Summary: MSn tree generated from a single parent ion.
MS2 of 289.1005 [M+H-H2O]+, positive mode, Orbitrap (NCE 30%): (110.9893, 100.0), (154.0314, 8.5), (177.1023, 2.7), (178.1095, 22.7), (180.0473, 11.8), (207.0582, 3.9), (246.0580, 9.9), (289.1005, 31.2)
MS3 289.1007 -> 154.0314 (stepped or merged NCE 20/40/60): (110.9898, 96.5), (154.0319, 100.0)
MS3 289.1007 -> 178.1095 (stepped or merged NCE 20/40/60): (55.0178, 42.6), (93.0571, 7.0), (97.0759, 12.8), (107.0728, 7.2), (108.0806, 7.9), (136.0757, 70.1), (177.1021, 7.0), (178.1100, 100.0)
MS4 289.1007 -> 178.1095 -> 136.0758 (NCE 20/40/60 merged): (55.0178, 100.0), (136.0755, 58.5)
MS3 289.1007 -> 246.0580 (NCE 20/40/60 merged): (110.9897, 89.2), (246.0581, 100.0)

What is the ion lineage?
C15H17N2O2S+ -(C8H9NO)-> C7H8NOS+
C15H17N2O2S+ -(C5H3OS)-> C10H14N2O+ -(C2H4N)-> C8H10NO+
C15H17N2O2S+ -(C2H5N)-> C13H12NO2S+
Provide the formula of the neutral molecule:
C15H18N2O3S
Report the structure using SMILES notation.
C(C(O)c1ccco1)N1CCN(C(=O)c2cccs2)CC1
